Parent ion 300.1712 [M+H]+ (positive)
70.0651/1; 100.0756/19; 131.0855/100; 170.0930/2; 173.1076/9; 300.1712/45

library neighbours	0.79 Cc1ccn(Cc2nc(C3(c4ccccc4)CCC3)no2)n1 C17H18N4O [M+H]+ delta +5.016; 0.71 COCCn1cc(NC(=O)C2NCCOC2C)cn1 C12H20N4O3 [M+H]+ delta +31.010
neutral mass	299.1634
formula	C17H21N3O2
fragments	173.1076 C11H13N2+; 131.0855 C10H11+; 100.0756 C5H10NO+
diagnostic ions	100.0756 = methylene-morpholinium
groups	tertiary amine; benzene ring; morpholine
smiles	CN1CCOC(c2nc(Cc3ccc4c(c3)CCC4)no2)C1
instrument	Orbitrap ID-X
collision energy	NCE 20
